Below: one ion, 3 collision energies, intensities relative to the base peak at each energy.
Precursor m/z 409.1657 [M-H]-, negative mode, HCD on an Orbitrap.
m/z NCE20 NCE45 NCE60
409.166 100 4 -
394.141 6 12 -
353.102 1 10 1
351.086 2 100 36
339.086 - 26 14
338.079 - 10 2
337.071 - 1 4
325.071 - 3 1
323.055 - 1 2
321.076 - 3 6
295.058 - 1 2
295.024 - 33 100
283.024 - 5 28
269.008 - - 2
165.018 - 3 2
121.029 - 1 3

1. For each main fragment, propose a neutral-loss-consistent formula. 394.141 C23H22O6-; 351.086 C20H15O6-; 339.086 C19H15O6-; 283.024 C15H7O6-
2. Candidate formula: C24H26O6
3. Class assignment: Organoheterocyclic compounds / Benzopyrans
4. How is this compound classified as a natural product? Shikimates and Phenylpropanoids; Xanthones
5. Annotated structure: COc1c(O)cc2oc3cc(O)c4c(c3c(=O)c2c1CC=C(C)C)OC(C)(C)CC4
6. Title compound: 1-Isomangostin
7. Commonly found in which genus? Garcinia
